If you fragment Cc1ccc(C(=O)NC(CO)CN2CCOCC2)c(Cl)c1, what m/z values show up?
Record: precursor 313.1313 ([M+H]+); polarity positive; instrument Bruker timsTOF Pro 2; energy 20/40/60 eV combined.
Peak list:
| m/z | rel. int. |
|---|---|
| 226.0635 | 999 |
| 153.0108 | 927 |
| 313.1322 | 566 |
| 152.0269 | 396 |
| 125.0158 | 359 |
| 154.0199 | 209 |
| 89.0387 | 112 |
| 100.0762 | 92 |
| 116.0500 | 60 |
| 99.0001 | 39 |
| 144.1019 | 35 |
| 295.1204 | 27 |
| 178.0425 | 24 |
